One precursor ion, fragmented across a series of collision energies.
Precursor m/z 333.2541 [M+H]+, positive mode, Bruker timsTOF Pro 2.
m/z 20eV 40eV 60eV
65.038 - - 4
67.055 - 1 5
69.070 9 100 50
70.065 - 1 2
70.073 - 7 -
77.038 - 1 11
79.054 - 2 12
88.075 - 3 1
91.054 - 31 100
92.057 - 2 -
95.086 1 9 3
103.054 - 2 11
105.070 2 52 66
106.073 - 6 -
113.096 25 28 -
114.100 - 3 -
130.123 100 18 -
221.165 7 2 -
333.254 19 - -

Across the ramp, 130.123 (C7H16NO+) is the base peak at the low end and 91.054 (C7H7+) at the high end.
Peak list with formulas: 130.123 C7H16NO+, 113.096 C7H13O+, 105.070 C8H9+, 103.054 C8H7+, 91.054 C7H7+, 79.054 C6H7+, 77.038 C6H5+, 69.070 C5H9+. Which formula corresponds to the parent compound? C20H32N2O2. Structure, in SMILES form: CC1CC(NC(=O)NC(Cc2ccccc2)C(C)(C)C)CC(C)O1.
